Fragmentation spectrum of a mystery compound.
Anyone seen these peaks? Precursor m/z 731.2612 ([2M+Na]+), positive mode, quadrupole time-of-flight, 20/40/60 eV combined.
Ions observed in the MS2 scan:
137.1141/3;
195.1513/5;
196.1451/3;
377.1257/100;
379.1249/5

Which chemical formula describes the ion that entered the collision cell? C30H44N8NaO8S2+. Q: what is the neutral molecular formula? C15H22N4O4S. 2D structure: C1C(S(=O)(=O)N2CCOCC2)CN1C(=O)c1ccc(N(C)C)nc1.
